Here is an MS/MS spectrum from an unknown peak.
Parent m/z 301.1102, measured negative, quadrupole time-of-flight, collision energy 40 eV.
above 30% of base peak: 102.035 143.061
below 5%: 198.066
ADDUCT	[M-H]-
FORMULA	C18H14N4O
SMILES	N#Cc1ccc(C(=O)NCc2ccc(-n3ccnc3)cc2)cc1
